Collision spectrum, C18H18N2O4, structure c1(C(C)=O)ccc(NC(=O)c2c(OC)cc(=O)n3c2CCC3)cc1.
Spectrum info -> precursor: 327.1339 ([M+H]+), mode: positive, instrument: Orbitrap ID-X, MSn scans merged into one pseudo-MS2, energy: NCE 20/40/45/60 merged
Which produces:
77.0385 5 C6H5+
89.0385 9 C7H5+
93.0572 6 C6H7N+
134.0599 10 C8H8NO+
149.0470 8 C8H7NO2+
162.0549 6 C9H8NO2+
192.0655 100 C10H10NO3+
327.1338 40 C18H19N2O4+
